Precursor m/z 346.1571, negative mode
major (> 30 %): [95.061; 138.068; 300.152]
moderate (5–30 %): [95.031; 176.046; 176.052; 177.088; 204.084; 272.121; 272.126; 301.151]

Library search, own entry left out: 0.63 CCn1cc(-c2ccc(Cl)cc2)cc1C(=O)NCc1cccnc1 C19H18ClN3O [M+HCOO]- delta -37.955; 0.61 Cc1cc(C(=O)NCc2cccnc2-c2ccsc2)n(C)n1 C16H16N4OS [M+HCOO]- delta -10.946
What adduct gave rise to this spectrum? [M+HCOO]-
Possible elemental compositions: C17H20FN3O (-0.5 ppm), C16H25ClFNO (-6.6 ppm), C10H25FN3O4P (+7.4 ppm); 21 CHNOPSFCl formulas within 10 ppm
What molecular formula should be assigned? C17H20FN3O
What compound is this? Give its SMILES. Cc1c(C(=O)NC(c2ccc(F)cc2)C2CCC2)cnn1C
Which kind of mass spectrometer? Bruker timsTOF Pro 2
Energy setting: 40 eV
Collision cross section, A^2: 186.0
